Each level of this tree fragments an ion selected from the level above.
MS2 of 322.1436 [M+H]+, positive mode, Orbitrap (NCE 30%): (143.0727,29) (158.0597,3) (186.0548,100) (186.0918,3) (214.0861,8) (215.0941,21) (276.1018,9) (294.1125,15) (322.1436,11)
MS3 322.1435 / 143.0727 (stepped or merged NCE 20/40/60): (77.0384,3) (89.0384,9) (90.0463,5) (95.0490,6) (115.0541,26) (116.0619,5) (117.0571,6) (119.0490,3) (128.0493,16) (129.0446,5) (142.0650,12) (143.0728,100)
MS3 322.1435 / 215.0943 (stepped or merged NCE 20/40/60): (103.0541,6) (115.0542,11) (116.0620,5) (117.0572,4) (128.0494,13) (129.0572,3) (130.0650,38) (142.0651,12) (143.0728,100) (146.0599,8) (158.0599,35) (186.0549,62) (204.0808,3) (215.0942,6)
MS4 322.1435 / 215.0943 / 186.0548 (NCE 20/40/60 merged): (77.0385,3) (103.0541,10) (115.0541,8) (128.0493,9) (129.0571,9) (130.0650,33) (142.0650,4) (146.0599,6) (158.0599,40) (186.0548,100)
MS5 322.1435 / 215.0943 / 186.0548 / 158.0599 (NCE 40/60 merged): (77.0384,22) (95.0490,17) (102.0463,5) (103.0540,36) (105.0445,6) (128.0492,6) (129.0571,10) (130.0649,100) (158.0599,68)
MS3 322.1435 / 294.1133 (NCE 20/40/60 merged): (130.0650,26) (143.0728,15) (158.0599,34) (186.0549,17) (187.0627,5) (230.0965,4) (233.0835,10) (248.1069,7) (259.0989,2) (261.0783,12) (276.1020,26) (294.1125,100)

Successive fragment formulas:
C20H20NO3+, minus C10H11O3 gives C10H9N+
C20H20NO3+, minus C7H7O gives C13H13NO2+, minus C2H5 gives C11H8NO2+, minus CO gives C10H8NO+
C20H20NO3+, minus C2H4 gives C18H16NO3+
- From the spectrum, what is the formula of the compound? C20H19NO3
- Proposed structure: CCOC(=O)c1cc2ccccc2nc1COc1ccccc1C
